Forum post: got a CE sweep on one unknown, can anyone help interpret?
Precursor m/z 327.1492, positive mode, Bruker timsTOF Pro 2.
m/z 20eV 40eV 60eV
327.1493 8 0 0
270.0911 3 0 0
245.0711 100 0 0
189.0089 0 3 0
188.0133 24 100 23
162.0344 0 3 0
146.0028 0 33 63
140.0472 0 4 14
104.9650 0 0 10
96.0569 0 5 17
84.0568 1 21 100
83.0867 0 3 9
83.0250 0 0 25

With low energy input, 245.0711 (C8H13N4O3S+) is the prominent product ion; with high energy input, 84.0568 (C3H6N3+) is.
{"adduct": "[M+H]+", "fragments": "245.0711 C8H13N4O3S+, 146.0028 C3H4N3O2S+, 96.0569 C4H6N3+, 84.0568 C3H6N3+", "formula": "C14H22N4O3S", "smiles": "C(=O)(CS(=O)(=O)c1nnc(C)n1C1CCCCC1)NC1CC1", "name": "2-[(4-cyclohexyl-5-methyl-4H-1,2,4-triazol-3-yl)sulfonyl]-N-cyclopropylacetamide"}
